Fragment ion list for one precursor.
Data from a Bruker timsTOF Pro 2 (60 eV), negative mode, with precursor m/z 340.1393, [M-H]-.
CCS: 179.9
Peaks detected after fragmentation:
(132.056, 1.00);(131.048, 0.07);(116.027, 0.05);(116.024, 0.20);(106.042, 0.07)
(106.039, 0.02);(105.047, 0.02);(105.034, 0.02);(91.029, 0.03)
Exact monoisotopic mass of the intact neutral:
341.1463
Peak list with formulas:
132.056 C7H6N3-, 116.024 C6H2N3-
Which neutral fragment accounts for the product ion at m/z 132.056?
C8H11F3N2O
Formula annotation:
C15H18F3N5O
Ring/double-bond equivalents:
8
Elucidated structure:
Cc1nc(C(=O)N2CCC(C(F)(F)F)C(CN)C2)c2cc[nH]c2n1
